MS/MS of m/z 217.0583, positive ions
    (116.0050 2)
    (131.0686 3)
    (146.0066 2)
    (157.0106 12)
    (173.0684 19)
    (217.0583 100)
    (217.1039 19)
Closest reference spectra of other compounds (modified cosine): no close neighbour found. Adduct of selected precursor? [M+Na]+. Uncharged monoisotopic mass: 194.0691. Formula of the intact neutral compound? C9H10N2O3. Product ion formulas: 173.0684 C8H10N2NaO+. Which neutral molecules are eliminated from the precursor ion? CO2 (carbon dioxide) to 173.0684. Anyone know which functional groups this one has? carboxylic acid; amide; pyridine. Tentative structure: CN(C)C(=O)c1cccc(C(=O)O)n1. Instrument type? Orbitrap ID-X. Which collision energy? 20% (normalized).
